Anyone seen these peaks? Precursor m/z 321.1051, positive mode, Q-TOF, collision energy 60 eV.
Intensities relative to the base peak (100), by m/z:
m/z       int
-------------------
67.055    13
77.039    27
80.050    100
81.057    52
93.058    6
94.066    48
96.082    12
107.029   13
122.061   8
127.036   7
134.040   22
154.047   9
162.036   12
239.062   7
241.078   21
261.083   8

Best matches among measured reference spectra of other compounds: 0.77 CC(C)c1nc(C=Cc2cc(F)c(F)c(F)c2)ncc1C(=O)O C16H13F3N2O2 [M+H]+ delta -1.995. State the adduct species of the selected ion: [M+H]+. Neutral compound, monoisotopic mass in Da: 320.0972. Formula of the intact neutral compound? C16H14F2N2O3. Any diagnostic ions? 77.039 = phenyl. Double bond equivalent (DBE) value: 10. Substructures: carboxylic acid, phenol, benzene ring, pyrimidine, aryl fluoride. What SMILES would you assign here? CC(C)c1nc(C=Cc2c(F)ccc(O)c2F)ncc1C(=O)O.
